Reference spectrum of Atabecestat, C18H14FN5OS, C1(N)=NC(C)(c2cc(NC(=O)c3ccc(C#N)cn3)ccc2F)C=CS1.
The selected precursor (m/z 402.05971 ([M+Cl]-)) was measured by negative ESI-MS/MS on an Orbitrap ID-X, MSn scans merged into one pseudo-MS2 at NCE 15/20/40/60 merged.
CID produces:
366.08167 100
304.05377 89
103.02983 54
324.06030 34
200.01687 22
